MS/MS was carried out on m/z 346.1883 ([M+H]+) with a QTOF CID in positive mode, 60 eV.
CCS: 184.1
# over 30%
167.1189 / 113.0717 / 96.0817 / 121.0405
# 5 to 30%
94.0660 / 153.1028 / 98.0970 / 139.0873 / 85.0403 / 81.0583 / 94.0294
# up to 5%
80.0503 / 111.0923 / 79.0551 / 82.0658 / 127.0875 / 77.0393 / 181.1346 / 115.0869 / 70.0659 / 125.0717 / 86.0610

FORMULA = C17H23N5O3
GROUPS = tertiary amine, urea, piperidine, furan
SMILES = CCN1CCN(C2CCN(Cc3nc(-c4ccoc4)no3)CC2)C1=O
